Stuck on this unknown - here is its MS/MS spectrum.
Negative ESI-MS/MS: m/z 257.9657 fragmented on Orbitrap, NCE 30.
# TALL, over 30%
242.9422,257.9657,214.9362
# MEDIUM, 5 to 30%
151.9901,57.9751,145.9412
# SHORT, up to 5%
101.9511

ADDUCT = [M-H]-
NEUTRAL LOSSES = CH3 (a methyl radical) to 242.9422
FORMULA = C9H7Cl2N3S
SMILES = CSc1n[nH]c(-c2ccc(Cl)cc2Cl)n1
